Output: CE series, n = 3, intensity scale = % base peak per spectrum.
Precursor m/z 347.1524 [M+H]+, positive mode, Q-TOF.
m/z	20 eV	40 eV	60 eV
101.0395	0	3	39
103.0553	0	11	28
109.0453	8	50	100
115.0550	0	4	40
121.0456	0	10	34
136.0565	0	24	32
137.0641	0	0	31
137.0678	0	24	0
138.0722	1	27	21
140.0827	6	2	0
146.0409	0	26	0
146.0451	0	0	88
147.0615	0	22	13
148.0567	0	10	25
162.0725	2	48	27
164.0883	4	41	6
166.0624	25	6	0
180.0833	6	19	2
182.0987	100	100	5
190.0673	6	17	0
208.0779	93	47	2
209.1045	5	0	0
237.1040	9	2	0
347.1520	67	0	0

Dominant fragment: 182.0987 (C10H13FNO+) at low energy, 109.0453 (C7H6F+) at high energy.
Formula: C17H19FN4O3
Name: N-[(3-cyclopropyl-1,2,4-oxadiazol-5-yl)methyl]-2-(3-fluorophenyl)morpholine-4-carboxamide
Smiles: c1c(F)cccc1C1CN(C(=O)NCc2nc(C3CC3)no2)CCO1
